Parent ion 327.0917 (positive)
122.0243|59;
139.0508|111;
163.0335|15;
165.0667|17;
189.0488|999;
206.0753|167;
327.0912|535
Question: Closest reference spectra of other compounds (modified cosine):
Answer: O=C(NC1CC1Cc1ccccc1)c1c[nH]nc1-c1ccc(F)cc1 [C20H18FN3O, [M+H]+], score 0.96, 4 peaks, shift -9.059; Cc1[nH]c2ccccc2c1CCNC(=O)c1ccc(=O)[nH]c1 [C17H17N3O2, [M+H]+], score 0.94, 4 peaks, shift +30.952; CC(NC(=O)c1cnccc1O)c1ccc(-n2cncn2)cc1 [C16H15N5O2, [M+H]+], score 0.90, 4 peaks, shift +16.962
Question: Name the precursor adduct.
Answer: [M+H]+
Question: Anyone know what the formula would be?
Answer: C16H14N4O2S
Question: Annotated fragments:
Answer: 206.0753 C10H12N3S+; 189.0488 C10H9N2S+; 139.0508 C6H7N2O2+; 122.0243 C6H4NO2+
Question: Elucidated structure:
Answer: CC(NC(=O)c1ccncc1O)c1nc(-c2cccnc2)cs1
Question: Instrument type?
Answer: Bruker timsTOF Pro 2
Question: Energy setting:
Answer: 20 eV
Question: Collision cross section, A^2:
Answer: 178.1
